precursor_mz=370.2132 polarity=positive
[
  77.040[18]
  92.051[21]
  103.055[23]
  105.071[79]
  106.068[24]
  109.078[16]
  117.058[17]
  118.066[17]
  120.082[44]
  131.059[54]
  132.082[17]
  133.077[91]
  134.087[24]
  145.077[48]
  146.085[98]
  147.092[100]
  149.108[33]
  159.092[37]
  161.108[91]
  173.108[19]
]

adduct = [M+H]+
candidate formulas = C21H27N3O3 (+1.8 ppm), C21H30ClF2N (+6.6 ppm), C16H33F2N3S2 (-6.7 ppm), C11H31N9OS2 (-9.1 ppm); 46 CHNOPSFCl formulas within 10 ppm
formula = C21H27N3O3
rdbe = 10
smiles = COCc1cccc(CC(=O)N2CCc3c(ncn3C)C23CCOCC3)c1
instrument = Bruker timsTOF Pro 2
collision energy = 60 eV
ccs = 184.7
